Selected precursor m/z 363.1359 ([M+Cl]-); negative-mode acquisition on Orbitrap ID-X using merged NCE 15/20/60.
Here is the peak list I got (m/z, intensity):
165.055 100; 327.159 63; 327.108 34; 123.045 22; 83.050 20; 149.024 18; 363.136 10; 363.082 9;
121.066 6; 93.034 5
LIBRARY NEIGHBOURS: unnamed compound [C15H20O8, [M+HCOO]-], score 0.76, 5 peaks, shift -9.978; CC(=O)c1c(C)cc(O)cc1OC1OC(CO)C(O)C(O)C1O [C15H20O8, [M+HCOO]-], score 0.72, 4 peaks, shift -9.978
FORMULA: C20H24O4
FRAGMENTS: 327.159 C20H23O4-, 121.066 C8H9O-, 93.034 C6H5O-, 83.050 C5H7O-
NEUTRAL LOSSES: ClH (hydrogen chloride) to 327.159
SMILES: COC(CCc1ccc(O)cc1)CC(=O)CCc1ccc(O)cc1
